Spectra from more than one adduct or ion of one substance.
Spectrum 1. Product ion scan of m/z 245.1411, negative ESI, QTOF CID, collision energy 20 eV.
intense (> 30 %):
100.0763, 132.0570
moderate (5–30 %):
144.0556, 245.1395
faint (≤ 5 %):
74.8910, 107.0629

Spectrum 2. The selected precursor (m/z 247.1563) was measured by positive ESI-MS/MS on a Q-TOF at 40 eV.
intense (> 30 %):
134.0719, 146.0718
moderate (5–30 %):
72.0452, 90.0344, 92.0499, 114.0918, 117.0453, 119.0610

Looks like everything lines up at 246.1484 from 245.1411 as [M-H]-, 246.1490 from 247.1563 as [M+H]+ neutral.
Which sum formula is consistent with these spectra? C13H18N4O
Base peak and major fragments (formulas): from the [M-H]- precursor, 144.0556 C8H6N3-, 132.0570 C7H6N3-, 100.0763 C5H10NO-
Any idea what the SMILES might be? CCCNC(=O)CCNc1nc(C)ccc1C#N
